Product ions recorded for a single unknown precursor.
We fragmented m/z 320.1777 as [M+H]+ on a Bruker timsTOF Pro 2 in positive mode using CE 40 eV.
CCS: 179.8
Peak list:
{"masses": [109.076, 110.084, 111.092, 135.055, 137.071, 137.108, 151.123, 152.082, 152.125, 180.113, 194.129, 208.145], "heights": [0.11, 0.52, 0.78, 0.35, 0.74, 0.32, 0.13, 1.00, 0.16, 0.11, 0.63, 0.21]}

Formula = C17H22FN3O2
Smiles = CCC(CNC(=O)c1c(C)nn(C)c1C)Oc1ccccc1F
